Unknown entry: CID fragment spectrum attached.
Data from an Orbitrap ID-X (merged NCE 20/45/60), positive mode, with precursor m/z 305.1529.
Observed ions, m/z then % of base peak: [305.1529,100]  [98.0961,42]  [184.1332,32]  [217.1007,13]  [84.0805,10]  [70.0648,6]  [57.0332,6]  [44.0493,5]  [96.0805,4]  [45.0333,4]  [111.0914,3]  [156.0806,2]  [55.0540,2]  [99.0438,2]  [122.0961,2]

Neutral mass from [M+H]+: 305.1529 - 1.0073 = 304.1456 Da.
Mass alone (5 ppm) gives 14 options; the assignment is C13H24N2O4S, error -0.2 ppm, RDBE 3.
Given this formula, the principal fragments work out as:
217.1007 C9H17N2O2S+, loss of C4H8O2
184.1332 C10H18NO2+, loss of C3H7NO2S
98.0961 C6H12N+, loss of C7H13NO4S
84.0805 C5H10N+, loss of C8H15NO4S; tetrahydropyridinium (piperidine type)
70.0648 C4H8N+, loss of C9H17NO4S
Identified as N-{1-[(1,4-dioxan-2-yl)methyl]piperidin-3-yl}cyclopropanesulfonamide (C13H24N2O4S); SMILES: O=S(=O)(NC1CCCN(CC2COCCO2)C1)C1CC1
